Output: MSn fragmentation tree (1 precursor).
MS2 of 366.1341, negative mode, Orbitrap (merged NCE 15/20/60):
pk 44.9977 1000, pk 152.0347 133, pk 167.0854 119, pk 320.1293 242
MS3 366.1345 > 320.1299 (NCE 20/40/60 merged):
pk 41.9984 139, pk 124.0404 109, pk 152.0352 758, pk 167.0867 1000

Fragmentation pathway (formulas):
C21H20NO5- -(CH2O2)-> C20H18NO3-
ADDUCT	[M+HCOO]-
FORMULA	C20H19NO3
SMILES	O=C(Cc1ccc(-c2ccccc2)cc1)NCC(O)c1ccoc1
